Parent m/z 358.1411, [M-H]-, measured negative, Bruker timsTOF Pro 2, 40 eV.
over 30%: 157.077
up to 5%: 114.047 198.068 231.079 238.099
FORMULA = C18H21N3O5
SMILES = C1COC(CC(=O)O)CN1C(=O)c1cn(C)nc1-c1ccccc1OC
